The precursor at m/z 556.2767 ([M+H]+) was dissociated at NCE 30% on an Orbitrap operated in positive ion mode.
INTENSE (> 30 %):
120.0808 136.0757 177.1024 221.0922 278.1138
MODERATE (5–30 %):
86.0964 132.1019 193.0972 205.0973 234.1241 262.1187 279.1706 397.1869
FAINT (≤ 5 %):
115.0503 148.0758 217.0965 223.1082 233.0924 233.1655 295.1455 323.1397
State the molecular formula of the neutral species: C28H37N5O7. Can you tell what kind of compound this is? Organic acids and derivatives > Carboxylic acids and derivatives > Amino acids, peptides, and analogues. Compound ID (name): Leu-enkephalin. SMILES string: CC(C)CC(NC(=O)C(Cc1ccccc1)NC(=O)CNC(=O)CNC(=O)C(N)Cc1ccc(O)cc1)C(=O)O. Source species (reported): Mytilus edulis.
